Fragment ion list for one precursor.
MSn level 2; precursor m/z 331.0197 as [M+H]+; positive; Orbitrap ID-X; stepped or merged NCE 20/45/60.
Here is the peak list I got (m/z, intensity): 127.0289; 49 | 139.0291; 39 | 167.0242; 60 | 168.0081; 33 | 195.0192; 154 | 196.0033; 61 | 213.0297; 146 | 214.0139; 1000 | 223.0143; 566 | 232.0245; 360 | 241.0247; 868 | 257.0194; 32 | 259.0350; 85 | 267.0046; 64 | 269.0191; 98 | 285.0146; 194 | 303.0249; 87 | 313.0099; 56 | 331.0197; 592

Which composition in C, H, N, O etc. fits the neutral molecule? C14H6N2O8. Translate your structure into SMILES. OC(=O)c1cc2c([nH]1)-c1c(C(=O)O)cc(C(=O)O)nc1C(=O)C2=O. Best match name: pyrroloquinoline quinone.
